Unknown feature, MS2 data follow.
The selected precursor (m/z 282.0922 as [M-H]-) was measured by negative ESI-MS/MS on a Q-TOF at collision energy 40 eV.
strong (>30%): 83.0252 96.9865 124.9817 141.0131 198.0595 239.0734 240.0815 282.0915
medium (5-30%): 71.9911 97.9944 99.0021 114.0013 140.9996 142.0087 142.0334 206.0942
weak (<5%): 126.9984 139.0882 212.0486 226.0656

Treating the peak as [M-H]- leaves a neutral of 282.0922 + 1.0073 = 283.0995 Da.
Tolerance 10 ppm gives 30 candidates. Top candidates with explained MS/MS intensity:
C12H17N3O3S +1.5 ppm, 98%
C9H18FN3O4S -2.6 ppm, 91%
C7H18ClN7OS +4.5 ppm, 92%
C12H17N3O3S was retained as the molecular formula: +1.5 ppm, RDBE 6, best fragment agreement.
So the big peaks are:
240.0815 C10H14N3O2S-, loss of ketene (C2H2O)
212.0486 C8H10N3O2S-, loss of C4H6O
142.0087 C4H4N3OS-, loss of C8H12O2
141.0131 C5H5N2OS-, loss of C7H11NO2
124.9817 C4HN2OS-, loss of C8H15NO2
114.0013 C4H4NOS-, loss of C8H12N2O2
99.0021 C3H3N2S-, loss of C9H13NO3
97.9944 C3H2N2S-, loss of C9H14NO3
96.9865 C3HN2S-, loss of C9H15NO3
Portions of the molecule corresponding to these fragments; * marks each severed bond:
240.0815 *Nc1nc(C(=O)N2CCC(O)C2(C)C)cs1
212.0486 *CCN(*)C(=O)c1csc(NC(C)=O)n1
141.0131 *c1csc(NC(C)=O)n1
114.0013 *C(=O)c1csc(*)n1
The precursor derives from N-[4-(3-hydroxy-2,2-dimethylpyrrolidine-1-carbonyl)-1,3-thiazol-2-yl]acetamide (C12H17N3O3S), SMILES n1c(C(=O)N2CCC(O)C2(C)C)csc1NC(C)=O.
